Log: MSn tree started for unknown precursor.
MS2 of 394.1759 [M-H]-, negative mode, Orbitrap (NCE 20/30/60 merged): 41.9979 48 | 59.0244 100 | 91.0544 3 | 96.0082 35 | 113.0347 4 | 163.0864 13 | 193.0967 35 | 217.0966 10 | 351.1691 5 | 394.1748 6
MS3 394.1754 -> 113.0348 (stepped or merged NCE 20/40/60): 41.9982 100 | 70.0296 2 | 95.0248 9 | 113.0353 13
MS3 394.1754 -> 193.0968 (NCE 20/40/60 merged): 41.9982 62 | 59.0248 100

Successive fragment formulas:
C22H24N3O4- -(C18H19NO2)-> C4H5N2O2-
C22H24N3O4- -(C12H11NO2)-> C10H13N2O2-
What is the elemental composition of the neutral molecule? C22H25N3O4. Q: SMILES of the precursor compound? C1(=O)C(CC(=O)NC(CO)Cc2ccccc2)NC(=O)N1CCc1ccccc1.
